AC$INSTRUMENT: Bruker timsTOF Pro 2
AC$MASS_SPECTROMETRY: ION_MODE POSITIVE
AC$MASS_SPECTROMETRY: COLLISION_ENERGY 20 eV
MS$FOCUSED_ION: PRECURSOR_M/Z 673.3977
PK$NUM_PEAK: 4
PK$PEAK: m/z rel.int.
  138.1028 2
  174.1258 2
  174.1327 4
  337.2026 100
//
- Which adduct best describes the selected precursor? [2M+H]+
- Determine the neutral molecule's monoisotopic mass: 336.1950
- Elemental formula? C20H24N4O
- Give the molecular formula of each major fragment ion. 337.2026 C20H25N4O+
- Elucidated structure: c1cccc2c1CCC21CC1CNC(=O)NC1CCc2[nH]ncc2C1
- Which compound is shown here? 3-({2',3'-dihydrospiro[cyclopropane-1,1'-inden]-3-yl}methyl)-1-(4,5,6,7-tetrahydro-1H-indazol-5-yl)urea
